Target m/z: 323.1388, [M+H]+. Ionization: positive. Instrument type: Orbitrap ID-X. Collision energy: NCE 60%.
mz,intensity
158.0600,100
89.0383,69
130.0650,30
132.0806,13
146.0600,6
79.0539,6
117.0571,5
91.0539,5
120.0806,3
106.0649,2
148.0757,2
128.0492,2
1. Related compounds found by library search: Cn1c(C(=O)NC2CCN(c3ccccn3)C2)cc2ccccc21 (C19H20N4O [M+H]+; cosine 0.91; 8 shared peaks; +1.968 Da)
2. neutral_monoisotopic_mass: 322.1317
3. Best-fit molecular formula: C19H18N2O3
4. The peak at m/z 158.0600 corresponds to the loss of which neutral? C9H11NO2
5. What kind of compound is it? Carboxylic acids and derivatives
6. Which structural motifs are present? carboxylic acid; amide; benzene ring; indole
7. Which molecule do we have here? EiM08-36801
8. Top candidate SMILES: Cn1c(C(=O)NC(Cc2ccccc2)C(=O)O)cc2ccccc21
